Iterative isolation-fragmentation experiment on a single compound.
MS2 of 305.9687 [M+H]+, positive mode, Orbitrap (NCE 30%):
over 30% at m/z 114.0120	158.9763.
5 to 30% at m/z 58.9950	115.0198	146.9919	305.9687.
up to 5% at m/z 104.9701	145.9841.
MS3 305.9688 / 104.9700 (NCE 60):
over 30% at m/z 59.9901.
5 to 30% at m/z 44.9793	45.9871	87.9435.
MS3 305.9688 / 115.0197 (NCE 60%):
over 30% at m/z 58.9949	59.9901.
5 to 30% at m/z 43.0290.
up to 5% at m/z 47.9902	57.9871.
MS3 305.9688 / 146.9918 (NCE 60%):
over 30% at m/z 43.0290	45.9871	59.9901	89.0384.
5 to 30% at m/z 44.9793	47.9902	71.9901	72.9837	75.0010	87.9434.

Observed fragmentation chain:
C10H10Cl2N3S2+, minus C7H5Cl2S gives C3H5N3S+
C10H10Cl2N3S2+, minus C7H5Cl2 gives C3H5N3S2+
{"formula": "C10H9Cl2N3S2", "smiles": "Nc1nnc(CSCc2ccc(Cl)cc2Cl)s1"}
